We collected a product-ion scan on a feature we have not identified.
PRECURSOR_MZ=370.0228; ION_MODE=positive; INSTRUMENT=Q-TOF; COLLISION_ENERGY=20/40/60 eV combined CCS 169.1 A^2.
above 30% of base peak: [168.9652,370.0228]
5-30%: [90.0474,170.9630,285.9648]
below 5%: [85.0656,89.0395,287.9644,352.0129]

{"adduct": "[M+H]+", "neutral_mass": "369.0147", "formula": "C14H16BrN3O2S", "smiles": "O=c1[nH]nc(SCc2ccccc2Br)n1CC1CCCO1"}
